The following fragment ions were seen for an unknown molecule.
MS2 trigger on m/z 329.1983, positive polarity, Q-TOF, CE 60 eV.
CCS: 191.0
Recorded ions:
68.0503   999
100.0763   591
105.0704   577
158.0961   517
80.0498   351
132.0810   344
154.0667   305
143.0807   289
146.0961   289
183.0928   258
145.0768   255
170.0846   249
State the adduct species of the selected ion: [M+H]+
Monoisotopic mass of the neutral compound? 328.1899
State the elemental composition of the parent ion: C18H25N4O2+
Assigned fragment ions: 183.0928 C12H11N2+; 170.0846 C11H10N2+; 154.0667 C11H8N+; 143.0807 C6H11N2O2+; 105.0704 C8H9+; 100.0763 C5H10NO+; 80.0498 C5H6N+; 68.0503 C4H6N+
What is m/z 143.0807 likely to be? C6H11N2O2+
Fragment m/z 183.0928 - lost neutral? C6H14N2O2
Assigned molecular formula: C18H24N4O2
What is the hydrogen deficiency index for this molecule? 9
Functional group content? amide, methoxy, secondary amine, benzene ring, pyrrolidine, pyrazole
Structure, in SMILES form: COC1CNC(C(=O)Nc2cnn(-c3cc(C)ccc3C)c2C)C1
Any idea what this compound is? (2R,4R)-N-[1-(2,5-dimethylphenyl)-5-methyl-1H-pyrazol-4-yl]-4-methoxypyrrolidine-2-carboxamide
